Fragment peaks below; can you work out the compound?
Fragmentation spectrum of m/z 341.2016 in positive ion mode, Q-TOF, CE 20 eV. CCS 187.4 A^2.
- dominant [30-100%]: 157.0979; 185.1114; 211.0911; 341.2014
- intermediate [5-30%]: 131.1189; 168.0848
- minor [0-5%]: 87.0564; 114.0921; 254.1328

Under [M+H]+, neutral M equals 341.2016 - 1.0073 = 340.1943 Da.
My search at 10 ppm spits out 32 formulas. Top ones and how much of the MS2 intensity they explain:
C13H29FN4O3S -0.3 ppm, 80%
C14H33N2O3PS -1.8 ppm, 80%
C16H28N4O2S +3.0 ppm, 99%
C14H30FN2O4P +4.7 ppm, 97%
C13H24N8O3 -8.3 ppm, 83%
Candidate C16H28N4O2S preferred (+3.0 ppm, RDBE 5); candidates such as C14H30FN2O4P achieve the same coverage only with more heteroatom kinds.
Taking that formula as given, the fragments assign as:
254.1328 C12H20N3OS+, loss of morpholine (C4H9NO)
211.0911 C10H15N2OS+, loss of C6H14N2O
185.1114 C9H17N2S+, loss of C7H12N2O2
168.0848 C9H14NS+, loss of C7H15N3O2
157.0979 C7H13N2O2+, loss of C9H16N2S
131.1189 C6H15N2O+, loss of C10H14N2OS
Possible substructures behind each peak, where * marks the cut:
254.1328 *CCNC(=O)NCCc1nc(C(C)(C)C)cs1
211.0911 *C(=O)NCCc1nc(C(C)(C)C)cs1
185.1114 *NCCc1nc(C(C)(C)C)cs1
168.0848 *CCc1nc(C(C)(C)C)cs1
The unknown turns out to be 3-[2-(4-tert-butyl-1,3-thiazol-2-yl)ethyl]-1-[2-(morpholin-4-yl)ethyl]urea; its formula is C16H28N4O2S and its SMILES is CC(C)(C)c1csc(CCNC(=O)NCCN2CCOCC2)n1.
